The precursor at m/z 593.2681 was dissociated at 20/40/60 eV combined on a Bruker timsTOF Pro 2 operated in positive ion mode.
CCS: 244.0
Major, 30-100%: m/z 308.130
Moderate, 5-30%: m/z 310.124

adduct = [2M+Na]+
formula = C14H23NO3S
precursor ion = C28H46N2NaO6S2+
fragments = 308.130 C14H23NNaO3S+
